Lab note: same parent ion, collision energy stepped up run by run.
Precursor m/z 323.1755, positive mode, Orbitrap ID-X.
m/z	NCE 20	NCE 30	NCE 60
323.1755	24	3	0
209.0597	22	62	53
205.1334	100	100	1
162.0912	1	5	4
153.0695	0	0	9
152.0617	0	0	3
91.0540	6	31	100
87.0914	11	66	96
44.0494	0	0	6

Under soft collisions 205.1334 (C12H17N2O+) leads; under hard collisions 91.0540 (C7H7+) leads.
Adduct: [M+H]+
Fragments: 205.1334 C12H17N2O+; 91.0540 C7H7+; 87.0914 C4H11N2+
Formula: C20H22N2O2
Smiles: O=C(Cc1ccccc1)N1CCN(C(=O)Cc2ccccc2)CC1
Name: 1,4-bis(phenylacetyl)piperazine
